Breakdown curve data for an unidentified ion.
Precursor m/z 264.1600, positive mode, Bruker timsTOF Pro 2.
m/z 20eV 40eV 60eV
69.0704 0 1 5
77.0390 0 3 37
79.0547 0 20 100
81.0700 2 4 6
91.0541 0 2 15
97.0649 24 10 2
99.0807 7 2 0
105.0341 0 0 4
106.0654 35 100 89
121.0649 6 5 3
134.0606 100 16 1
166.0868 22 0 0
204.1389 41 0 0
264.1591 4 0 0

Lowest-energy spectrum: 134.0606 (C8H8NO+) on top. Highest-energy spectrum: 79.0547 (C6H7+) on top.
{"adduct": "[M+H]+", "fragments": "204.1389 C13H18NO+; 166.0868 C9H12NO2+; 134.0606 C8H8NO+; 106.0654 C7H8N+; 97.0649 C6H9O+; 91.0541 C7H7+; 79.0547 C6H7+; 77.0390 C6H5+", "formula": "C15H21NO3", "smiles": "COC(C(=O)NC1(C)CCOCC1)c1ccccc1"}
